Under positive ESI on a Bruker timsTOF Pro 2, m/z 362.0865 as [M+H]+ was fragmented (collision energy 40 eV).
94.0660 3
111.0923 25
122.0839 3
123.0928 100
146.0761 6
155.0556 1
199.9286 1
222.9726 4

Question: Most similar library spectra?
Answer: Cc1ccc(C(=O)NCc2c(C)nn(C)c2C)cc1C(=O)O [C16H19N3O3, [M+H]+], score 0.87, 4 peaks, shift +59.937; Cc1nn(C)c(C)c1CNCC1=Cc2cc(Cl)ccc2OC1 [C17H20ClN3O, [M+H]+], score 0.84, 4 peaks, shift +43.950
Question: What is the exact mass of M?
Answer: 361.0790
Question: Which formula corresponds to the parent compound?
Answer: C17H20BrN3O
Question: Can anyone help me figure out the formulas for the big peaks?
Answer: 123.0928 C7H11N2+; 122.0839 C7H10N2+; 111.0923 C6H11N2+
Question: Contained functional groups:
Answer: secondary amine; benzene ring; pyrazole; aryl bromide
Question: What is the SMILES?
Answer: Cc1nn(C)c(C)c1CNCC1=Cc2cc(Br)ccc2OC1
